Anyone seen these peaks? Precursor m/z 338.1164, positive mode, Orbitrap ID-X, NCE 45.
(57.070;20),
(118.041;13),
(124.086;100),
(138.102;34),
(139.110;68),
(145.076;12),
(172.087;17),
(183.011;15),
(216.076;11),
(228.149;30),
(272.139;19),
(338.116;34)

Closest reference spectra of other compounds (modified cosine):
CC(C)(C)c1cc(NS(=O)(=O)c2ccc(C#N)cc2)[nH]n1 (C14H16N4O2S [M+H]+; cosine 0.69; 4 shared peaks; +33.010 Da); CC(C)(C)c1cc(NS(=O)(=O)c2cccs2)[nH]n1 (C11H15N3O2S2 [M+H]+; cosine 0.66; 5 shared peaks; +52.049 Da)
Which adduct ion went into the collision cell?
[M+H]+
What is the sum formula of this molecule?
C15H19N3O4S
Single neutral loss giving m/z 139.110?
C8H7O4S
Can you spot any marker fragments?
57.070 = butyl cation
Structure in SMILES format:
Cc1ccc(S(=O)(=O)Nc2cc(C(C)(C)C)[nH]n2)cc1C(=O)O
Library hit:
5-[(3-tert-butyl-1H-pyrazol-5-yl)sulfamoyl]-2-methylbenzoic acid
